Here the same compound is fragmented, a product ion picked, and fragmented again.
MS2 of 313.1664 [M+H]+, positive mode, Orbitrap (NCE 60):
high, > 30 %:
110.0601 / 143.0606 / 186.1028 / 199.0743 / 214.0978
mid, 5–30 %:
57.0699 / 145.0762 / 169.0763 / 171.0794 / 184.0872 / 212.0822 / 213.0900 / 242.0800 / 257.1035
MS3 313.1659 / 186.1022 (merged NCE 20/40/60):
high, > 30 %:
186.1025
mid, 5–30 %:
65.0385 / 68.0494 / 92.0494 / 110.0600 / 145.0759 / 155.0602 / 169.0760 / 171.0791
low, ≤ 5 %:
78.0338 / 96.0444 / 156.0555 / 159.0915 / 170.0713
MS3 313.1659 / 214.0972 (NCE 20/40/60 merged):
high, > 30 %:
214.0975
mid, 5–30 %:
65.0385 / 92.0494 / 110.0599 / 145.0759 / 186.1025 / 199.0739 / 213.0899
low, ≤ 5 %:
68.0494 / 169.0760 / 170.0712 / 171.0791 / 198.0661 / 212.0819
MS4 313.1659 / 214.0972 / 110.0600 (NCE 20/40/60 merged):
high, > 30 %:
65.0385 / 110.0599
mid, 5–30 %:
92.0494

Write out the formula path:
C17H21N4O2+, minus C6H9NO2 gives C11H12N3+
C17H21N4O2+, minus C5H9NO gives C12H12N3O+
Formula	C17H20N4O2
Smiles	CCC(C)NC(=O)c1cc2c(=O)n3cccc(C)c3nc2n1C
